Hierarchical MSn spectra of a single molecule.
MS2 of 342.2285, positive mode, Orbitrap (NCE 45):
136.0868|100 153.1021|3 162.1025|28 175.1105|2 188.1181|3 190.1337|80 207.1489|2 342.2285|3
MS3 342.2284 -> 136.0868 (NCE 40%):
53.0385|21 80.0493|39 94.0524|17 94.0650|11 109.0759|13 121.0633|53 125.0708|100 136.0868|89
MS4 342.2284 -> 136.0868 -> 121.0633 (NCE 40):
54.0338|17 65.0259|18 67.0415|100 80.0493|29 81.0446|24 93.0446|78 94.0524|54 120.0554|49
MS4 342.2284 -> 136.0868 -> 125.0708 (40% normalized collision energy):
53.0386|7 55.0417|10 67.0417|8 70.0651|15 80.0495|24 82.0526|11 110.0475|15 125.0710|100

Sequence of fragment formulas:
C19H28N5O+ -(C12H18N2O)-> C7H10N3+ -(CH3)-> C6H7N3+
Which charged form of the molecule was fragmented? [M+H]+. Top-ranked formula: C19H27N5O. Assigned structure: CCc1cnc(N2CCC(COc3ccc(C(C)(C)C)nn3)C2)nc1. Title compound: 2-(3-{[(6-tert-butylpyridazin-3-yl)oxy]methyl}pyrrolidin-1-yl)-5-ethylpyrimidine.
